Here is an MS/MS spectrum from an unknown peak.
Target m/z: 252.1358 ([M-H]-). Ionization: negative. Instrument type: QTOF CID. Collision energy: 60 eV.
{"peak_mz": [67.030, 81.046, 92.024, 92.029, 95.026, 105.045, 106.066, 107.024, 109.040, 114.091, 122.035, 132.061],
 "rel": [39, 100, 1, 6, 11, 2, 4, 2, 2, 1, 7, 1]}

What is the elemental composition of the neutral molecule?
C12H19N3O3
SMILES:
C(=O)(O)CN(CC(C)(C)C)C(=O)c1cncn1C
